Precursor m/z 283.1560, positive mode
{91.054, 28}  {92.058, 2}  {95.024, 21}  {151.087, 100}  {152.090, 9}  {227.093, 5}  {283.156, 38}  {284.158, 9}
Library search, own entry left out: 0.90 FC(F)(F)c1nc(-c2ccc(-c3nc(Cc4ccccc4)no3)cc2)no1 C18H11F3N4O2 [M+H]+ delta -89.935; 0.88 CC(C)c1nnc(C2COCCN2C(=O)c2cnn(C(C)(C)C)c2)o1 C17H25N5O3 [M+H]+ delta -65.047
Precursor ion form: [M+H]+
neutral_monoisotopic_mass: 282.1481
Chemical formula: C16H18N4O
Key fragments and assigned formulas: 227.093 C12H11N4O+, 91.054 C7H7+
Groups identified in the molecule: benzene ring, pyrazole
Assigned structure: n1cc(-c2nc(Cc3ccccc3)no2)cn1CC(C)C
Which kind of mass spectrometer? Bruker timsTOF Pro 2
Energy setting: 20 eV
Collision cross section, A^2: 171.2
